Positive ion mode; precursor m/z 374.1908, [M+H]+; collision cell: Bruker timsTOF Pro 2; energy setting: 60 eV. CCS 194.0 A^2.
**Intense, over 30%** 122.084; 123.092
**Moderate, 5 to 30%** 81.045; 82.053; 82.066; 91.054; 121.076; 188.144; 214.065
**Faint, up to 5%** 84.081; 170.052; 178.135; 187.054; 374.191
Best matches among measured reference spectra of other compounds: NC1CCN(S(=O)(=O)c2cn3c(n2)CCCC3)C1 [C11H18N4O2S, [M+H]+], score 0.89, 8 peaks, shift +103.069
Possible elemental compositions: C16H30ClF2NO4 (+1.0 ppm), C20H27N3O2S (+3.0 ppm), C14H30Cl2FN5O (+6.4 ppm), C18H26F3N3S (+9.6 ppm); 67 CHNOPSFCl formulas within 10 ppm
Proposed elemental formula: C20H27N3O2S
SMILES: O=S(=O)(c1cn2c(n1)CCCC2)N1CCC(CCc2ccccc2)CC1
Proper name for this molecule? 1-{5H,6H,7H,8H-imidazo[1,2-a]pyridine-2-sulfonyl}-4-(2-phenylethyl)piperidine
